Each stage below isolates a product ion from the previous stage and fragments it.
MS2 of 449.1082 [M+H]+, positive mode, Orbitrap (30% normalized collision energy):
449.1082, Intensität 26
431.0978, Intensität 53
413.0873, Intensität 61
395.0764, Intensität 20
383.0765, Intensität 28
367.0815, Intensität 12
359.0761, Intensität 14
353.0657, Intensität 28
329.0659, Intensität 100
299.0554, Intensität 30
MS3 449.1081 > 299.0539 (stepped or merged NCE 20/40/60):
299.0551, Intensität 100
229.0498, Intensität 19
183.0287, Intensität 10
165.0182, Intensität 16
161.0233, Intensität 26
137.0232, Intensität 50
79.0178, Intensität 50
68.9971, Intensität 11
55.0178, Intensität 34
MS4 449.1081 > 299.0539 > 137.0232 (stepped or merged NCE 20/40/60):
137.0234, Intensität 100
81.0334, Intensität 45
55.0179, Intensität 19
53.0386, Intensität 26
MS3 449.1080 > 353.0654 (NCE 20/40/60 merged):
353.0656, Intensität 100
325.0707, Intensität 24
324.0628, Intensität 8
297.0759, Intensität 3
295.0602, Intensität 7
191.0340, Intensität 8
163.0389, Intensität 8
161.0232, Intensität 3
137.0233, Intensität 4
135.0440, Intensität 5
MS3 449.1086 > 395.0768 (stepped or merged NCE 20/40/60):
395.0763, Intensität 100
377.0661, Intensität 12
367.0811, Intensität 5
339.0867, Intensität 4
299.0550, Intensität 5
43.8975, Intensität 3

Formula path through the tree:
C21H21O11+ -(C5H10O5)-> C16H11O6+
C21H21O11+ -(C2H8O4)-> C19H13O7+
C21H21O11+ -(H6O3)-> C21H15O8+
MolecularFormula: C21H20O11
Annotation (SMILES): O=c1cc(-c2ccc(O)c(O)c2)oc2c(C3OC(CO)C(O)C(O)C3O)c(O)cc(O)c12
Structure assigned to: Orientin
